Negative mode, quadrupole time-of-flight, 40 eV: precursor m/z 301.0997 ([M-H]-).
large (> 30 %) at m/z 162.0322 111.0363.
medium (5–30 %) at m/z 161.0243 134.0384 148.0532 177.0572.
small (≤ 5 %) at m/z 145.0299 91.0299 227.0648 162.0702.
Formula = C16H15FN2O3
Smiles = COc1ccc2c(c1)CC(C(=O)Nc1ccc(F)cn1)CO2
